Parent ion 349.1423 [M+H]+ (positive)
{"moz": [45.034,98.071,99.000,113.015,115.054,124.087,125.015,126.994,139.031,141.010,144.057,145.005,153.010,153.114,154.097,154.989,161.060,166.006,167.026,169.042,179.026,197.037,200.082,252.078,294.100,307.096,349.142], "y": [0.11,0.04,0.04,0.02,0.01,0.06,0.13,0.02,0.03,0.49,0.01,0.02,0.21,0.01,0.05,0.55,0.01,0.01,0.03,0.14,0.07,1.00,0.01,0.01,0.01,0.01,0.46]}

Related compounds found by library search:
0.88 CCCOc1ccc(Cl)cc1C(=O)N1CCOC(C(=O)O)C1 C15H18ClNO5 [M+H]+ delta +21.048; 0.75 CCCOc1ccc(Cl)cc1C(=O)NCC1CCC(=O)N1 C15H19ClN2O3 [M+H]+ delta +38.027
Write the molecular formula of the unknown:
C17H21ClN4O2
Mass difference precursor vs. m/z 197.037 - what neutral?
C7H12N4
Candidate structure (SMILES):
c1cc(Cl)cc(C(=O)N2CC(n3nc(C)nc3C)C2)c1OCCC
Instrument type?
Orbitrap ID-X
Energy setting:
merged NCE 20/30/60
